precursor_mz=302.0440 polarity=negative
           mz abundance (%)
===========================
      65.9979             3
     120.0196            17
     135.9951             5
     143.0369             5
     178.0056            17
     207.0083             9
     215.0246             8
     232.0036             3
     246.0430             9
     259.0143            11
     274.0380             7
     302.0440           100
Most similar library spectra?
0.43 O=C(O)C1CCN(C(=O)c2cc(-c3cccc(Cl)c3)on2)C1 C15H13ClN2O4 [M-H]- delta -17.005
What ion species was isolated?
[M-H]-
Exact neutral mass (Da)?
303.0523
Formula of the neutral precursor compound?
C13H10ClN5O2
SMILES:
Cn1nnc2c(=O)n(CC(=O)c3ccc(Cl)cc3)cnc21
Which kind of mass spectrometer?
Orbitrap ID-X
Which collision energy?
NCE 20/30/60 merged
